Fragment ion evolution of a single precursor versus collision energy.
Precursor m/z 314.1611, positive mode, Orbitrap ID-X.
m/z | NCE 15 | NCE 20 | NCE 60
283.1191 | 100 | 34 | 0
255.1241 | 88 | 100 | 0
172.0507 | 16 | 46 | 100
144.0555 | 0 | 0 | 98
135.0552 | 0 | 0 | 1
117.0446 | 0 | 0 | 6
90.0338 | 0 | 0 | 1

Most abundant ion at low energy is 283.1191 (C15H15N4O2+); at high energy it is 172.0507 (C9H6N3O+).
Adduct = [M+H]+
Fragments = 283.1191 C15H15N4O2+, 255.1241 C14H15N4O+, 172.0507 C9H6N3O+, 144.0555 C8H6N3+
Formula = C16H19N5O2
Smiles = CNC(=O)C1CCCCN1C(=O)c1cccc(-c2ncn[nH]2)c1
